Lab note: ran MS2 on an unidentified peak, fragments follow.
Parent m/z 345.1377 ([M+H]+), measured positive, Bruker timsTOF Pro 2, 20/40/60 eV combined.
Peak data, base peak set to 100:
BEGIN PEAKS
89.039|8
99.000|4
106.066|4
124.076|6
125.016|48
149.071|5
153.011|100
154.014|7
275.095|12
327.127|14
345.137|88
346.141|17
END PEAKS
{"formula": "C19H21ClN2O2", "smiles": "Cc1ccc(NC(=O)C(C)C)cc1NC(=O)c1cccc(C)c1Cl", "name": "2-chloro-3-methyl-N-[2-methyl-5-(2-methylpropanamido)phenyl]benzamide"}
